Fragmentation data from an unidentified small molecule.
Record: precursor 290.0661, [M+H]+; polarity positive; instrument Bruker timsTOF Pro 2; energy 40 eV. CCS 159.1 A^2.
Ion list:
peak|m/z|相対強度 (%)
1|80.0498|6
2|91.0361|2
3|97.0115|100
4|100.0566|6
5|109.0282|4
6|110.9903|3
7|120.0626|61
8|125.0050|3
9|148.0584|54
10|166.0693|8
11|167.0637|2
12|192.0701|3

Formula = C12H13F2NO3S
Smiles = O=C(O)C1CN(C(=O)Cc2cccs2)CC1C(F)F
